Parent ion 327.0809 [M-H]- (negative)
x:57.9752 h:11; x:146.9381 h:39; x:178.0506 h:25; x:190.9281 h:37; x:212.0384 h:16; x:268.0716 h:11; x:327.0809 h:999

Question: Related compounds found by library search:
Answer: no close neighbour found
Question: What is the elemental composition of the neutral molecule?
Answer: C17H16N2O3S
Question: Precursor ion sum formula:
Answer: C17H15N2O3S-
Question: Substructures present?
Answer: ester; benzene ring; thiophene; pyrimidine
Question: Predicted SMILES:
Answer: CCOC(=O)c1sc2nc(Cc3ccccc3)[nH]c(=O)c2c1C
Question: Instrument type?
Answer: Orbitrap ID-X
Question: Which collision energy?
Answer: 20% (normalized)
